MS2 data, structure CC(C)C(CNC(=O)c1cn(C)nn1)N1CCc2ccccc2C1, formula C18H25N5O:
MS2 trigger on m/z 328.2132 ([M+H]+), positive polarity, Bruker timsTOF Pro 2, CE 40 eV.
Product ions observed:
69.071 (3) "C5H9+"
82.030 (25)
83.061 (4)
84.045 (6)
99.056 (4)
105.071 (3) "C8H9+"
110.036 (100) "C4H4N3O+"
111.056 (4)
117.071 (4) "C9H9+"
127.062 (11) "C4H7N4O+"
132.081 (2) "C9H10N+"
134.097 (19) "C9H12N+"
139.062 (42) "C5H7N4O+"
146.097 (23) "C10H12N+"
188.143 (4) "C13H18N+"
195.125 (3) "C9H15N4O+"
